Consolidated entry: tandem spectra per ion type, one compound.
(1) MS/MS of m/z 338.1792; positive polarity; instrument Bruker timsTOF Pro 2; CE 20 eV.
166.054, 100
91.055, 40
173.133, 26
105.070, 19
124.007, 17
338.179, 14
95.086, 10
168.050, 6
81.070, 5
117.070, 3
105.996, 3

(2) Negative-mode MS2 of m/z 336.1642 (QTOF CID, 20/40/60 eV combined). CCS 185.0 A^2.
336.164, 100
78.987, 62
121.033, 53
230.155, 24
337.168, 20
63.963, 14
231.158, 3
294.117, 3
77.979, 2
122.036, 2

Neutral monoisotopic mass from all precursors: 337.1719 from 338.1792 as [M+H]+; 337.1715 from 336.1642 as [M-H]-.
{"formula": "C18H27NO3S", "fragments": "from the [M-H]- precursor, 230.155 C15H20NO-, 121.033 C4H9O2S-, 78.987 CH3O2S-, 63.963 O2S-", "smiles": "CC(C)S(=O)(=O)CC(=O)NC1CCCCC1Cc1ccccc1"}
